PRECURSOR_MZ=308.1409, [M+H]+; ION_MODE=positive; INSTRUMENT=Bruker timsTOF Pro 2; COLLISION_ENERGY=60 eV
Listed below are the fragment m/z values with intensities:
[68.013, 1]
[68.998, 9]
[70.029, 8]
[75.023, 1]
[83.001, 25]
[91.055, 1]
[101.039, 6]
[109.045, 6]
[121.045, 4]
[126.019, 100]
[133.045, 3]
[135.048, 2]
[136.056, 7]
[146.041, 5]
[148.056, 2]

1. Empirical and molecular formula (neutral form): C15H18FN3O3
2. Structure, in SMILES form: COc1cc(C(=O)NCC(c2cccc(F)c2)N(C)C)on1
